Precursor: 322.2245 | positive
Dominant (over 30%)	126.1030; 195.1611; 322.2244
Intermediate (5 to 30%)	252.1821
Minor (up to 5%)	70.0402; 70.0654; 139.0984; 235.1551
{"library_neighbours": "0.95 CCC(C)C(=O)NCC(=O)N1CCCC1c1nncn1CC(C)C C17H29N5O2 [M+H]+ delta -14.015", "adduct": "[M+H]+", "neutral_mass": "321.2165", "formula": "C16H27N5O2", "fragments": "252.1821 C12H22N5O+; 195.1611 C10H19N4+; 126.1030 C6H12N3+", "diagnostic_ions": "70.0654 = pyrrolinium (proline/pyrrolidine immonium)", "smiles": "CCCC(=O)NCC(=O)N1CCCC1c1nncn1CC(C)C", "instrument": "Bruker timsTOF Pro 2", "collision_energy": "20 eV", "ccs": "174.9"}
